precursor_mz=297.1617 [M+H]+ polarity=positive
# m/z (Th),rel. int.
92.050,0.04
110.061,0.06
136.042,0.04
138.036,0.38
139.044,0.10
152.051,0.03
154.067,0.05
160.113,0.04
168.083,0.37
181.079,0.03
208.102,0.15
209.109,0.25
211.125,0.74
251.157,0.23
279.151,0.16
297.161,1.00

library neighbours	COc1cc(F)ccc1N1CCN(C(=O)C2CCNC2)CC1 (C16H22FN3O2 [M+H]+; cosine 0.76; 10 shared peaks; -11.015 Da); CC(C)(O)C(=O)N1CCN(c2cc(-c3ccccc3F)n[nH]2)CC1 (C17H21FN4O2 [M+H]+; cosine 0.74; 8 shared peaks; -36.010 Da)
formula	C15H21FN2O3
precursor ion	C15H22FN2O3+
groups	amide, alcohol, methoxy, aniline nitrogen, benzene ring, piperazine, aryl fluoride
smiles	COc1cccc(F)c1N1CCN(C(=O)C(C)(C)O)CC1
instrument	Bruker timsTOF Pro 2
collision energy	stepped 20/40/60 eV
